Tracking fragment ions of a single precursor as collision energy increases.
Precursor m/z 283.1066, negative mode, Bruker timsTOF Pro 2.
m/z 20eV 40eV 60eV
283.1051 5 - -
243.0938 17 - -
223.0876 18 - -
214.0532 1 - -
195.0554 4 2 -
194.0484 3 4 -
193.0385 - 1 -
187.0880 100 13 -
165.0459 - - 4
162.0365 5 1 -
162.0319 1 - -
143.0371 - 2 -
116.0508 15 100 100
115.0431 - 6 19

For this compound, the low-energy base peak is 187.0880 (C11H11N2O-) and the high-energy base peak is 116.0508 (C8H6N-).
What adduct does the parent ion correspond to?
[M-H]-
Fragment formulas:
243.0938 C14H12FN2O-; 223.0876 C14H11N2O-; 187.0880 C11H11N2O-; 116.0508 C8H6N-; 115.0431 C8H5N-
Identify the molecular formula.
C14H15F3N2O
2D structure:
N(CC)(CCC(F)(F)F)C(=O)c1cc2ccccc2[nH]1
